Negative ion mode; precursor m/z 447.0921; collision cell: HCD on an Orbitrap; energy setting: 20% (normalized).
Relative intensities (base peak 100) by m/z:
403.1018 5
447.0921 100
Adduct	[M-H]-
Candidate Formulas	C20H15F3N4O5 (-0.2 ppm), C17H28Cl2FO6P (+2.0 ppm), C12H22FN4O11P (-2.9 ppm); 174 CHNOPSFCl formulas within 5 ppm
Formula	C20H15F3N4O5
Precursor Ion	C20H14F3N4O5-
Fragments	403.1018 C19H14F3N4O3-
Groups	amide; imide; urea; benzene ring; pyridine; furan; trifluoromethyl
Smiles	CC1(c2ccc(CNC(=O)c3cc4c(C(F)(F)F)cc(=O)[nH]c4o3)cc2)NC(=O)NC1=O
